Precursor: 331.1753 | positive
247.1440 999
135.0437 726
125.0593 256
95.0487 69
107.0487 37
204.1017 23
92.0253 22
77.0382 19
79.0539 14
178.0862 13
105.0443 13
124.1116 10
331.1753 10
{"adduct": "[M+H]+", "formula": "C17H22N4O3", "fragments": "247.1440 C14H19N2O2+, 135.0437 C8H7O2+, 107.0487 C7H7O+, 95.0487 C6H7O+", "diagnostic_ions": "135.0437 = methylenedioxybenzyl or methoxybenzoyl", "smiles": "COc1cccc(C(=O)N2CCN(C(C)c3nc(C)no3)CC2)c1", "instrument": "Orbitrap ID-X", "collision_energy": "stepped or merged NCE 15/20/30/60"}
